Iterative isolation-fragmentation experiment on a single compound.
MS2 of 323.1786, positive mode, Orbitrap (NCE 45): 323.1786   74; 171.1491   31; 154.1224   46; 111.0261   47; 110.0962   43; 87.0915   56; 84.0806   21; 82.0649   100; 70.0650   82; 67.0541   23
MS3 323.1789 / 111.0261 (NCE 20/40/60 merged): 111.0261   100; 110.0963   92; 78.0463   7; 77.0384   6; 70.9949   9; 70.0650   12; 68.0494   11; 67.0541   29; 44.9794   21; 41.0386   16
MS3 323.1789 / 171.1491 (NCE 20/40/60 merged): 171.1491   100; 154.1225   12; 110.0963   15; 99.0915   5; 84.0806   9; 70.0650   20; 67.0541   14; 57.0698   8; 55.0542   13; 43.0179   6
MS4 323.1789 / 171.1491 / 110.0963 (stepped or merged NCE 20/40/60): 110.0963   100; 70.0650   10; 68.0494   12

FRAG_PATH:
C17H27N2O2S+, minus C11H20N2O2 gives C6H7S+
C17H27N2O2S+, minus C8H8OS gives C9H19N2O+, minus C2H7NO gives C7H12N+
- What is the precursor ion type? [M+H]+
- Top-ranked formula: C17H26N2O2S
- Molecular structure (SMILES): Cc1ccsc1CCC(=O)NC1CCN(C2CCOCC2)C1
